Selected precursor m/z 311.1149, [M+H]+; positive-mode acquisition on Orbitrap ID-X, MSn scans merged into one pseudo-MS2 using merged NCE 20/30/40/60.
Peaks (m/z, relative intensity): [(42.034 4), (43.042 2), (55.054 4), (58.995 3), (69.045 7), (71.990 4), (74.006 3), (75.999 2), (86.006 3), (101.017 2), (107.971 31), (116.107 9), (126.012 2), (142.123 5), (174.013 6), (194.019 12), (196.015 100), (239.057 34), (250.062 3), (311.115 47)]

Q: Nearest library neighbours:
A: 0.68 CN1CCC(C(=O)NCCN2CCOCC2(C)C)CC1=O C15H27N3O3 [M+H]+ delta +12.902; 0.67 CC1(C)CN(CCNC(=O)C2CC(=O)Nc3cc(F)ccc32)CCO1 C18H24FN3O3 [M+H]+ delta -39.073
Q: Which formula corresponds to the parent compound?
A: C11H17F3N4OS
Q: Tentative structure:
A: CC1(C)CN(CCNc2nc(C(F)(F)F)ns2)CCO1
